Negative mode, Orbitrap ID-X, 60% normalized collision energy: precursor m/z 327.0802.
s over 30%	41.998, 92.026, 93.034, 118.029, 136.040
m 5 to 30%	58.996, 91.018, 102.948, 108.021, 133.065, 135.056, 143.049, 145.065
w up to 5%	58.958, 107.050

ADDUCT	[M-H]-
NEUTRAL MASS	328.0882
FORMULA	C17H16N2O3S
PRECURSOR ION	C17H15N2O3S-
FRAGMENTS	145.065 C10H9O-; 136.040 C7H6NO2-; 118.029 C7H4NO-; 93.034 C6H5O-; 92.026 C6H4O-; 91.018 C6H3O-; 58.996 C2H3S-; 41.998 CNO-
DIAGNOSTIC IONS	41.998 = cyanate
SMILES	O=C(NN=Cc1cccc(OC2CSC2)c1)c1ccccc1O
